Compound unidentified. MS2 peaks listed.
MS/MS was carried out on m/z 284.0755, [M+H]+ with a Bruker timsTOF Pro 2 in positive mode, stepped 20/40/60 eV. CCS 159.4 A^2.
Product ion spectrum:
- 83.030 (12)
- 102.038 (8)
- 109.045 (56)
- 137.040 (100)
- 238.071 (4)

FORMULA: C13H14FNO3S
SMILES: Cc1ccc(C(=O)NC2(C(=O)O)CCSC2)cc1F
NAME: 3-(3-fluoro-4-methylbenzamido)thiolane-3-carboxylic acid
